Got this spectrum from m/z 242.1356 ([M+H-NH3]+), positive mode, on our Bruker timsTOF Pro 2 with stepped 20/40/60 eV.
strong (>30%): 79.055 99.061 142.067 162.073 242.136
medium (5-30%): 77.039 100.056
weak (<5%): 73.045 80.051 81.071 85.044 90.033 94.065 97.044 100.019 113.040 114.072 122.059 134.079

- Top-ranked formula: C13H20F2N2O
- Suggested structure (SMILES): C(=O)(C1CC(N)C2CC12)N1CCCC(F)(F)CC1
- Molecule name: rac-(1R,2R,4S,5S)-4-(4,4-difluoroazepane-1-carbonyl)bicyclo[3.1.0]hexan-2-amine
